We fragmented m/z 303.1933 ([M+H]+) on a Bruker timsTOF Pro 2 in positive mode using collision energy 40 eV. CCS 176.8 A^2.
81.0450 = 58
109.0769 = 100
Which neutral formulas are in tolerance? C15H22N6O (+1.7 ppm), C14H27ClN4O (-4.4 ppm), C14H26N2O5 (+6.1 ppm); 16 CHNOPSFCl formulas within 10 ppm
Suggest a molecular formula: C15H22N6O
Can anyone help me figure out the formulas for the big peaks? 109.0769 C6H9N2+, 81.0450 C4H5N2+
Determine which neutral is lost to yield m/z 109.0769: C9H14N4O
Structure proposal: CCn1cc(CN2CCN(c3cncc(OC)n3)CC2)cn1
